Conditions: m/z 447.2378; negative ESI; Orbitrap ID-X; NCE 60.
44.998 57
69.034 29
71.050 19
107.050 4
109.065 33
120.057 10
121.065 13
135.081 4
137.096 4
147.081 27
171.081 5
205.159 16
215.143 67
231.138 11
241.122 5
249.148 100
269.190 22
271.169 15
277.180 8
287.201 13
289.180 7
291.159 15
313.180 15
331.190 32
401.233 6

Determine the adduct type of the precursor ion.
[M+HCOO]-
Candidate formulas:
C24H34O5 (-2.6 ppm), C11H32FN10O3P (+3.8 ppm), C20H35F5S (+4.1 ppm); 32 CHNOPSFCl formulas within 5 ppm
Predicted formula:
C24H34O5
Based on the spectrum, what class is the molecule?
Lipids and lipid-like molecules > Steroids and steroid derivatives > Bile acids, alcohols and derivatives
Candidate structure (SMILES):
C(=O)(O)CCC(C)C1CCC2C3C(=O)CC4CC(=O)CCC4(C)C3CC(=O)C12C
What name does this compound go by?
dehydrocholic acid
